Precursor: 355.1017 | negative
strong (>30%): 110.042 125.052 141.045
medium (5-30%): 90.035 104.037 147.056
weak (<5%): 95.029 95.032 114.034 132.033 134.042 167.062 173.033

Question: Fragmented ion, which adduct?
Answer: [M-H]-
Question: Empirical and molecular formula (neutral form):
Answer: C18H14F2N4O2
Question: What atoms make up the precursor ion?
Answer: C18H13F2N4O2-
Question: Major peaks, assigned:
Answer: 147.056 C8H7N2O-; 141.045 C9H5N2-; 132.033 C7H4N2O-; 125.052 C6H6FN2-; 114.034 C8H4N-; 110.042 C6H5FN-; 104.037 C6H4N2-; 90.035 C6H4N-
Question: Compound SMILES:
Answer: CC(=O)Nc1cc(NC(=O)c2cnn(-c3ccccc3F)c2)ccc1F
Question: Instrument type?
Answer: Bruker timsTOF Pro 2
Question: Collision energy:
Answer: 60 eV
Question: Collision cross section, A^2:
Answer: 187.9
